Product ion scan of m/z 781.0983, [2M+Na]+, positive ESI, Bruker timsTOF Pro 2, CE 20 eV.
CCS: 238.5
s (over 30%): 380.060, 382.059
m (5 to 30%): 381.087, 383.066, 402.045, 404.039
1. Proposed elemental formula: C16H18BrN3O3
